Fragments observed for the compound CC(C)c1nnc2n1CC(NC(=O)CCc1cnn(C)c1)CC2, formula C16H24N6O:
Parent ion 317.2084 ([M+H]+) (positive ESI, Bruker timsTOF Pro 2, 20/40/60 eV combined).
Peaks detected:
95.061 = 34% C5H7N2+,
112.087 = 3% C5H10N3+,
122.072 = 5% C6H8N3+,
125.095 = 4%,
136.088 = 2% C7H10N3+,
138.103 = 5% C7H12N3+,
148.088 = 5% C8H10N3+,
149.095 = 4%,
152.119 = 2% C8H14N3+,
164.119 = 36% C9H14N3+,
181.145 = 7% C9H17N4+,
182.130 = 14% C9H16N3O+,
317.209 = 100% C16H25N6O+
CCS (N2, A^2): 167.5
